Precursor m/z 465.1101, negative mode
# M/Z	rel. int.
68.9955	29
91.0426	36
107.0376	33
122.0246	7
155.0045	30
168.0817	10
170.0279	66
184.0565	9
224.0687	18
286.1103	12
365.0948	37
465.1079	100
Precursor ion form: [M-H]-
What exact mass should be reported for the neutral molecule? 466.1174
Candidate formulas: C22H21F3N2O4S (-0.1 ppm), C24H19FN2O7 (-0.5 ppm), C12H22F3N6O8P (-3.2 ppm), C23H24ClFO7 (-4.5 ppm), C22H27ClN2O3S2 (+4.7 ppm); 193 CHNOPSFCl formulas within 5 ppm
Molecular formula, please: C22H21F3N2O4S
Class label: Benzene and substituted derivatives / Anilides
Molecule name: Esaxerenone
Give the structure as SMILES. C(=O)(Nc1ccc(S(C)(=O)=O)cc1)c1cn(CCO)c(-c2ccccc2C(F)(F)F)c1C
Instrument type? Orbitrap ID-X, MSn scans merged into one pseudo-MS2
Energy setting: merged NCE 20/30/40/45/60
